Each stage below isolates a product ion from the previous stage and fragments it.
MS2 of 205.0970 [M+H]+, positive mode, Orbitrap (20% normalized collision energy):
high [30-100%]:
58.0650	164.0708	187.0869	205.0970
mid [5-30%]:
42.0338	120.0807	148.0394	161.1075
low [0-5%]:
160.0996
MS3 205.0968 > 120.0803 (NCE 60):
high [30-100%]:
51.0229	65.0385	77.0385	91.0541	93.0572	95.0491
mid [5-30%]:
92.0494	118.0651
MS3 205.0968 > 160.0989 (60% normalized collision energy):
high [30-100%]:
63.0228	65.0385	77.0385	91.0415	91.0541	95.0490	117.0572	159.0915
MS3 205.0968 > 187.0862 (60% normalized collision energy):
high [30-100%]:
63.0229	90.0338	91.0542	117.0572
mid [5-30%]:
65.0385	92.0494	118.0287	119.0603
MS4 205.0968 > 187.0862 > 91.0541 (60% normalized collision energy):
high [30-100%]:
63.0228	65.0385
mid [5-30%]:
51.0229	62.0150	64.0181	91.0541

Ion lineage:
C11H13N2O2+ -(C3H3NO2)-> C8H10N+
C11H13N2O2+ -(CHO2)-> C10H12N2+
C11H13N2O2+ -(H2O)-> C11H11N2O+
1. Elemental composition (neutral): C11H12N2O2
2. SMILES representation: CC1=NN(c2ccc(C(=O)O)cc2)CC1
